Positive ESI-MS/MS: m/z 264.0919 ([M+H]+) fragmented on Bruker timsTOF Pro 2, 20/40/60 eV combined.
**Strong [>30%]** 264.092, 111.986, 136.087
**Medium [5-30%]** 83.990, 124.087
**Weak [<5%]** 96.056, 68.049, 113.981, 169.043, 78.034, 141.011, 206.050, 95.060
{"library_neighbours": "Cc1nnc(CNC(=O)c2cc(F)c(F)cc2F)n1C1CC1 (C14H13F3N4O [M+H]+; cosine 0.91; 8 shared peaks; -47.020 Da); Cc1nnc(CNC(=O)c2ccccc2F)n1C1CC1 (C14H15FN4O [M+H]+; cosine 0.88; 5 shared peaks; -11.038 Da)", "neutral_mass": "263.0841", "formula": "C11H13N5OS", "smiles": "Cc1nnc(CNC(=O)c2cscn2)n1C1CC1"}
